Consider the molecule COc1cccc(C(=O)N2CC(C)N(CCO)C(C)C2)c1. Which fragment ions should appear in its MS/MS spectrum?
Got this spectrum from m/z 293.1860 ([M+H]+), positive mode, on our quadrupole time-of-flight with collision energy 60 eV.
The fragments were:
{77.039, 100}[C6H5+] {92.026, 68}[C6H4O+] {107.049, 63}[C7H7O+] {135.045, 27}[C8H7O2+] {79.054, 9}[C6H7+] {63.023, 2}[C5H3+]
CCS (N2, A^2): 173.0
